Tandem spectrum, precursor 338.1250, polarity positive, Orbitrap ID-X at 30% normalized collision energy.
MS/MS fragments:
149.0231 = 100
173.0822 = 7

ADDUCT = [M+H]+
CANDIDATE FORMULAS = C17H15N5O3 (+0.7 ppm), C15H17F2N5S (+1.3 ppm), C11H22F3NO5S (+1.9 ppm), C14H16FN5O4 (-2.7 ppm); 29 CHNOPSFCl formulas within 5 ppm
FORMULA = C17H15N5O3
RDBE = 13
SMILES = Cn1cc(-c2nccnc2CNC(=O)c2ccc3c(c2)OCO3)cn1
